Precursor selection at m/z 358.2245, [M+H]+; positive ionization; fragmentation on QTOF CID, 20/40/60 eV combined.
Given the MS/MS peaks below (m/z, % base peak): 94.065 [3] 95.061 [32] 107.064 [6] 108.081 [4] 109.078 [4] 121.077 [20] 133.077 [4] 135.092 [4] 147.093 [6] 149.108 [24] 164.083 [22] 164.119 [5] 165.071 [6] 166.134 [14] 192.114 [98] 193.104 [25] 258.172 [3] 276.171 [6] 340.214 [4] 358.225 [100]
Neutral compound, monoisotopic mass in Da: 357.2165
Report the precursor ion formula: C19H28N5O2+
Annotated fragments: 192.114 C10H14N3O+; 149.108 C9H13N2+; 95.061 C5H7N2+
Calculated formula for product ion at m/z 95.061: C5H7N2+
Neutral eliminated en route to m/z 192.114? C9H14N2O
Provide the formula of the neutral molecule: C19H27N5O2
Index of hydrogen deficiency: 9
Which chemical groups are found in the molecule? amide; piperidine; pyrazole
2D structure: Cn1cc(C2OCCCC2C(=O)N2CCC(c3ccnn3C)CC2)cn1
